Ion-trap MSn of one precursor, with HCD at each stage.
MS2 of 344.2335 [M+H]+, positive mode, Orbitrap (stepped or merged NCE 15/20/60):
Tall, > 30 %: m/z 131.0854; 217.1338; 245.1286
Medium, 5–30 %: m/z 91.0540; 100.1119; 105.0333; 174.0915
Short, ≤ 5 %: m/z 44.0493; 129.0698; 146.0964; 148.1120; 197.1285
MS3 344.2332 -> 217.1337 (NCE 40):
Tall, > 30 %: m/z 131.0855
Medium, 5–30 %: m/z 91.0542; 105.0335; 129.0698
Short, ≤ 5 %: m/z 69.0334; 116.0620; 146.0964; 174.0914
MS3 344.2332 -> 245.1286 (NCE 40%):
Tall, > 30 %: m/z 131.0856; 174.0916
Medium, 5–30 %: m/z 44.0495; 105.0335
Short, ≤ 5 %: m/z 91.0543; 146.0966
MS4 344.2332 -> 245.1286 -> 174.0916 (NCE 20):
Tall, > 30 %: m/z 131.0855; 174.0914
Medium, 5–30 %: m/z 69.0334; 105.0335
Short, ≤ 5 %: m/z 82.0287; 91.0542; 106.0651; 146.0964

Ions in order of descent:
C20H30N3O2+ -(C7H13NO)-> C13H17N2O+
C20H30N3O2+ -(C6H13N)-> C14H17N2O2+ -(C3H5NO)-> C11H12NO+
Formula: C20H29N3O2
Smiles: N1(C(=O)C(C)NC(=O)N2CCCC2c2ccccc2)CCCCC1C
